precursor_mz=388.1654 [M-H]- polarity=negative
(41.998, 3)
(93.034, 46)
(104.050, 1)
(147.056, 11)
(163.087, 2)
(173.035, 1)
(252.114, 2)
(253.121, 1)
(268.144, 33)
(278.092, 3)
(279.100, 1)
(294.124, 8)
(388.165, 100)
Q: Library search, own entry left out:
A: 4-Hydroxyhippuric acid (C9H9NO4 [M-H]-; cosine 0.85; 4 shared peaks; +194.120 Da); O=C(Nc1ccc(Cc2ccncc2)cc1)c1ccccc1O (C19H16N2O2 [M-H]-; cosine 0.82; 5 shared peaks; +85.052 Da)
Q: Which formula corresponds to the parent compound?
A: C23H23N3O3
Q: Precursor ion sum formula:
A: C23H22N3O3-
Q: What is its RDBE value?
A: 14
Q: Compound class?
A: Anilides
Q: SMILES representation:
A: Cc1ccc(NC(=O)c2cccc(N(C)C)c2)cc1NC(=O)c1ccc(O)cc1
Q: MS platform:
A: Orbitrap ID-X
Q: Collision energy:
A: merged NCE 20/45/60
